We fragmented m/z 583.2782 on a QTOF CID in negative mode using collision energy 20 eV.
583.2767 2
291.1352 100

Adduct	[2M-H]-
Formula	C15H20N2O4
Precursor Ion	C30H39N4O8-
Fragments	291.1352 C15H19N2O4-
